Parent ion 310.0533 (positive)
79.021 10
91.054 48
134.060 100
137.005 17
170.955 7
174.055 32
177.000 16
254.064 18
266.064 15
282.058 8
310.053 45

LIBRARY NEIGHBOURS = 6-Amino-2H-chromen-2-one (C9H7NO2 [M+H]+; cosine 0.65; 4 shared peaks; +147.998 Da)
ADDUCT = [M+H-H2O]+
FORMULA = C17H13NO4S
SMILES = Cn1c(=O)c(Sc2ccccc2C(=O)O)c(O)c2ccccc21
INSTRUMENT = Orbitrap ID-X
COLLISION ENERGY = NCE 30
